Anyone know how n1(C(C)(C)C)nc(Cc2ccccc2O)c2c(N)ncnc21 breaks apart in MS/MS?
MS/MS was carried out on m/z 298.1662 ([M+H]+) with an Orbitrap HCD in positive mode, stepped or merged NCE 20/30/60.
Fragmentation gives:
57.0445/0.05;
107.0489/0.05 <C7H7O+>;
136.0616/0.04 <C5H6N5+>;
148.0617/0.92 <C6H6N5+>;
149.0695/0.09 <C6H7N5+>;
242.1041/1.00 <C12H12N5O+>;
298.1674/0.34 <C16H20N5O+>
